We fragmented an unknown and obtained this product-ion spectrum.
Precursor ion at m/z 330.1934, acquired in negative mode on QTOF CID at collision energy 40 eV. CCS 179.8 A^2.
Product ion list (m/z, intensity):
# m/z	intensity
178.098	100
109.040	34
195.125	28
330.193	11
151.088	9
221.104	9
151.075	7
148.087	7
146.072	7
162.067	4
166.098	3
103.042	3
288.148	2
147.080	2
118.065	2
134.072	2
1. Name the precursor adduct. [M-H]-
2. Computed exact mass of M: 331.2008
3. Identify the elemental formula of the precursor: C17H24N5O2-
4. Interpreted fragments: 221.104 C10H13N4O2-; 195.125 C9H15N4O-; 178.098 C9H12N3O-; 151.088 C8H11N2O-; 109.040 C5H5N2O-
5. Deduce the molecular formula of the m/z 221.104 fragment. C10H13N4O2-
6. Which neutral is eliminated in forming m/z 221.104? C7H11N
7. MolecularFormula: C17H25N5O2
8. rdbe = 8
9. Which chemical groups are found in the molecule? amide; methoxy; piperidine
10. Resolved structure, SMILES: COCc1n[nH]c(C2CCCCN2C(=O)c2cccn2C(C)C)n1
11. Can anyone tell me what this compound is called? 2-[3-(methoxymethyl)-1H-1,2,4-triazol-5-yl]-1-[1-(propan-2-yl)-1H-pyrrole-2-carbonyl]piperidine
